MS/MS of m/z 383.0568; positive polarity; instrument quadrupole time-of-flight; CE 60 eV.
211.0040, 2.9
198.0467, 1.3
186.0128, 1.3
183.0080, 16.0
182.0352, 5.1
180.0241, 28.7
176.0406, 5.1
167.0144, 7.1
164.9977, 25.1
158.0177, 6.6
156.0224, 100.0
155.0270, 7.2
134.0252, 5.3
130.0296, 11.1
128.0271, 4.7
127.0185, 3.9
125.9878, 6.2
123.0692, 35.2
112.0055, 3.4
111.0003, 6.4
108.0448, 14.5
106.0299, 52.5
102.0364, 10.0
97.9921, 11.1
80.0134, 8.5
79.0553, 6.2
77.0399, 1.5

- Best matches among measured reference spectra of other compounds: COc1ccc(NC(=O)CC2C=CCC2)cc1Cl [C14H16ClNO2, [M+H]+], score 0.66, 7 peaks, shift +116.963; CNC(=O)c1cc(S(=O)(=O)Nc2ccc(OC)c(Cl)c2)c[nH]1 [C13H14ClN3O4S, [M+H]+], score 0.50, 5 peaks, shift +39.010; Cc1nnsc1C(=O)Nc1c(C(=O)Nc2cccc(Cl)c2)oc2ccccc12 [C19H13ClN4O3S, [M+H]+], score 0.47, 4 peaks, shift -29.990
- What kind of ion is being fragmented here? [M+H]+
- Candidate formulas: C17H16Cl2N2O4 (+2.1 ppm), C9H18F3N4O3PS2 (-3.9 ppm), C16H19Cl2F2O2P (+7.2 ppm), C16H7FN6O5 (+8.7 ppm), C8H17ClF2N6O3S2 (+9.2 ppm); 203 CHNOPSFCl formulas within 10 ppm
- Determine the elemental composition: C17H16Cl2N2O4
- Formula, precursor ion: C17H17Cl2N2O4+
- Which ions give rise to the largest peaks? 180.0241 C9H7ClNO+; 156.0224 C7H7ClNO+; 106.0299 C6H4NO+
- Unsaturation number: 10
- What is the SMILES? COc1ccc(NC(=O)CC(=O)Nc2ccc(OC)c(Cl)c2)cc1Cl
